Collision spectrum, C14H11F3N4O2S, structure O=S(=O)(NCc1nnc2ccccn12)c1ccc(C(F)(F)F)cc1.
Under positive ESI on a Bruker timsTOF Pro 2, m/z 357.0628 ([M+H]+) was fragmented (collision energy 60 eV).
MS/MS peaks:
peak_list = {66.0342: 5, 67.0417: 12, 77.0386: (4, "C6H5+"), 78.0338: 70, 92.0370: 12, 93.0448: 46, 94.0524: 33, 95.0297: 2, 105.0453: 3, 119.0482: 24, 120.0561: (85, "C6H6N3+"), 132.0561: (60, "C7H6N3+"), 145.0265: (100, "C7H4F3+"), 147.0672: 74, 173.0322: 9}
Ion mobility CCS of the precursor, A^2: 178.0
